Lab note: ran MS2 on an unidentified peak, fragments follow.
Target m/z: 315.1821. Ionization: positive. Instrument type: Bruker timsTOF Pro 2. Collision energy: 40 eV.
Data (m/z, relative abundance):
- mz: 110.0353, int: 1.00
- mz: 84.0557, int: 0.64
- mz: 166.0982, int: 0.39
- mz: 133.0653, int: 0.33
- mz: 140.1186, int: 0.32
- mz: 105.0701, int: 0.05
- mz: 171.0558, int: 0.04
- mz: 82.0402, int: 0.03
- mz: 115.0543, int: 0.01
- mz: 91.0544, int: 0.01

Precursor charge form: [M+H]+
What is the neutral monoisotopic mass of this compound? 314.1743
Elemental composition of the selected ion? C17H23N4O2+
Main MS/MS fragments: 166.0982 C8H12N3O+, 110.0353 C4H4N3O+, 84.0557 C3H6N3+
Interpret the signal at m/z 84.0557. C3H6N3+
Interpret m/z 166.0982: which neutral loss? C9H11NO
Give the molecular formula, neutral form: C17H22N4O2
Rings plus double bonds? 9
Functional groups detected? alcohol, urea, benzene ring, pyrazole
Any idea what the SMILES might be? CCCCn1nccc1NC(=O)NC1c2ccccc2CC1O
